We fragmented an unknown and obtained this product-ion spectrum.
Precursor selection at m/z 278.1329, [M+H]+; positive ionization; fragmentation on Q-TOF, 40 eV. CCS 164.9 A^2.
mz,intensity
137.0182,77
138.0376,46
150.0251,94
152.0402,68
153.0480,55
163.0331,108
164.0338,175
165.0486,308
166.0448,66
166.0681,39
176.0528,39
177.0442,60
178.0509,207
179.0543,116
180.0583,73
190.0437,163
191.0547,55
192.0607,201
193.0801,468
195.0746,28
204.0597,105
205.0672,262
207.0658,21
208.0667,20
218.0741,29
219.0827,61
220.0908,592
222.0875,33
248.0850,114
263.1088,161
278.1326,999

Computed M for [M+H]+: 278.1329 - 1.0073 = 277.1256
How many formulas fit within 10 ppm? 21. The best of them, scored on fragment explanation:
C14H19N3OS +2.7 ppm, 86%
C11H17F2N3O3 +6.6 ppm, 72%
C7H16FN9S +8.2 ppm, 82%
Most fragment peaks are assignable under C14H19N3OS, so it is kept (+2.7 ppm, RDBE 7).
My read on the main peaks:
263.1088 C13H17N3OS+, loss of a methyl radical (CH3)
220.0908 C11H14N3S+, loss of C3H6O
192.0607 C9H10N3S+, loss of C5H10O
190.0437 C9H8N3S+, loss of C5H12O
165.0486 C8H9N2S+, loss of C6H11NO
Fragmentation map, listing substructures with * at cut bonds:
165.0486 *c1ncnc2sc(CC)cc12
Formula C14H19N3OS - structure CCc1cc2c(N3CC(C)OC(C)C3)ncnc2s1.
Note: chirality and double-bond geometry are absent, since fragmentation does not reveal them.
